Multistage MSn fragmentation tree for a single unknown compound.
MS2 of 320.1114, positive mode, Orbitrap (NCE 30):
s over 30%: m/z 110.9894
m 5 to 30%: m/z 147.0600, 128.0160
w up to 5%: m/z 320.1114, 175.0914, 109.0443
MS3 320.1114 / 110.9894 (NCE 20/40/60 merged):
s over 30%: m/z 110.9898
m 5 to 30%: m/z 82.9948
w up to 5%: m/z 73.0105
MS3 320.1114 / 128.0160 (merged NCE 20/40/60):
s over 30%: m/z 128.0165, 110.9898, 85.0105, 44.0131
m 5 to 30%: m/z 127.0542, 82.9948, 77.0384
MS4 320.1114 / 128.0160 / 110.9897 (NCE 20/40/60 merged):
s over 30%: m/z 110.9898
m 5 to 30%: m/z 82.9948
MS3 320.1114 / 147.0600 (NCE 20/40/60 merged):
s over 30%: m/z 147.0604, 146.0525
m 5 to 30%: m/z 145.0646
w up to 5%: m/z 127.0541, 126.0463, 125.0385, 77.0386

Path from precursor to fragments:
C17H19FNO2S+, minus C12H16FNO gives C5H3OS+
C17H19FNO2S+, minus C12H13FO gives C5H6NOS+, minus H3N gives C5H3OS+
C17H19FNO2S+, minus C7H11NO2S gives C10H8F+
ADDUCT	[M+H]+
FORMULA	C17H18FNO2S
SMILES	s1ccc(C(=O)NCC2(c3ccc(F)cc3)CCOCC2)c1
